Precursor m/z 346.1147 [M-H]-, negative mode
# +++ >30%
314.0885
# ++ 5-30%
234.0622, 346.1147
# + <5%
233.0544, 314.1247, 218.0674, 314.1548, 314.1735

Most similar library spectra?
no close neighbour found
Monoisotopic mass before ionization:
347.1230
What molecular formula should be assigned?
C15H17N5O5
What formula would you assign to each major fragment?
314.0885 C14H12N5O4-, 234.0622 C9H8N5O3-, 233.0544 C9H7N5O3-
Ring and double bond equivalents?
10
Compound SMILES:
COC(=O)Cn1c(NCc2ccco2)nc2c1c(=O)n(C)c(=O)n2C
MS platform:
Orbitrap ID-X
Collision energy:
NCE 20
